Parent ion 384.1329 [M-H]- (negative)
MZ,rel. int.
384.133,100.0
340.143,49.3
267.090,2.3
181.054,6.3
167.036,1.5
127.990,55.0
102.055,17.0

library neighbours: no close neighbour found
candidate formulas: C17H24ClN3O5 (-0.7 ppm), C18H22ClF2N3O2 (+8.6 ppm), C23H25Cl2N (+9.8 ppm); 104 CHNOPSFCl formulas within 10 ppm
formula: C17H24ClN3O5
fragments: 340.143 C16H23ClN3O3-; 181.054 C9H10ClN2-; 127.990 C5H3ClNO-; 102.055 C4H8NO2-
neutral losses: CO2 (carbon dioxide) to 340.143
smiles: CN(C)C(=O)COCC1CN(c2ncc(C(=O)O)cc2Cl)CC(C)(C)O1
instrument: Bruker timsTOF Pro 2
collision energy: 20 eV
ccs: 225.8
